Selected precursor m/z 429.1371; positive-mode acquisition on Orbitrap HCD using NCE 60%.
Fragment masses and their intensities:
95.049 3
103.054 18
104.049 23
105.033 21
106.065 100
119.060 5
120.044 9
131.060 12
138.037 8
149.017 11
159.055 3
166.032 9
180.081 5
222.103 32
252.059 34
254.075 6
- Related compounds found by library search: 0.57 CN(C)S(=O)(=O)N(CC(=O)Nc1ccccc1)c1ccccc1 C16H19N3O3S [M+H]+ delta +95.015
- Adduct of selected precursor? [M+H]+
- Formula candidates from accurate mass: C19H26ClF4O2P (+0.7 ppm), C9H18F6N10OS (+1.9 ppm), C24H20N4O2S (-2.0 ppm), C14H25ClN4O9 (-2.8 ppm); 123 CHNOPSFCl formulas within 5 ppm
- Provide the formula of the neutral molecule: C24H20N4O2S
- Which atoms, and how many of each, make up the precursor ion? C24H21N4O2S+
- Proposed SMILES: c1ccccc1-n1c(SCC(=O)c2ccc(NC(C)=O)cc2)nnc1-c1ccccc1
